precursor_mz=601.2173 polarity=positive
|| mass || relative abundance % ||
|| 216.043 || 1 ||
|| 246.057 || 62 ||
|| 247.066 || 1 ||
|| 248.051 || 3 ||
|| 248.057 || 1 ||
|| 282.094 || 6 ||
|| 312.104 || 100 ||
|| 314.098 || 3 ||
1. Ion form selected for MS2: [2M+Na]+
2. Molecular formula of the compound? C16H19NO2S
3. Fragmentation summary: 246.057 C11H13NNaO2S+
4. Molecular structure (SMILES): O=C(NCC1OCCc2sccc21)C1CC2C=CC1C2
5. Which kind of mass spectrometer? Bruker timsTOF Pro 2
6. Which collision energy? 40 eV
7. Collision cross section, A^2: 239.1
